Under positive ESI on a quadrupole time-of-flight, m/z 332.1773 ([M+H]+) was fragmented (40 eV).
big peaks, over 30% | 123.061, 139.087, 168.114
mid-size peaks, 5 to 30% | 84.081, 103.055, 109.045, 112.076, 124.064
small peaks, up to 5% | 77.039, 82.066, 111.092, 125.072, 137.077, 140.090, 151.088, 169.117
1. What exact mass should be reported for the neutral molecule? 331.1696
2. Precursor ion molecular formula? C18H23FN3O2+
3. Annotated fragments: 123.061 C8H8F+, 109.045 C7H6F+, 84.081 C5H10N+
4. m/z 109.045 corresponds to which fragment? C7H6F+
5. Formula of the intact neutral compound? C18H22FN3O2
6. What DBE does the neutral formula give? 9
7. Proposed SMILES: Cc1noc(C2CCCN(C(=O)CC(C)c3cccc(F)c3)C2)n1
